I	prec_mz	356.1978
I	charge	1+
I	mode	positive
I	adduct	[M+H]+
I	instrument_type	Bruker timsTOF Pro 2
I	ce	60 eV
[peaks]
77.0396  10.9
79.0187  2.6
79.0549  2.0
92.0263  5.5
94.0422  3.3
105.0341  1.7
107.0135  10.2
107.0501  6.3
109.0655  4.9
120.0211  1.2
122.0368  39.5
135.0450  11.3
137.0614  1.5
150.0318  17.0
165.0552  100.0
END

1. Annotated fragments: 165.0552 C9H9O3+, 135.0450 C8H7O2+, 109.0655 C7H9O+, 107.0501 C7H7O+, 77.0396 C6H5+
2. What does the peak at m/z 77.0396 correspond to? C6H5+
3. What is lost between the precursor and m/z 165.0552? C11H17N3
4. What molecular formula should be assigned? C20H25N3O3
5. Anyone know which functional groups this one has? amide, methoxy, secondary amine, benzene ring, pyridine, piperidine
6. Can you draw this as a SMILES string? COc1ccc(C(=O)N2CCC(NCc3ccccn3)CC2)c(OC)c1
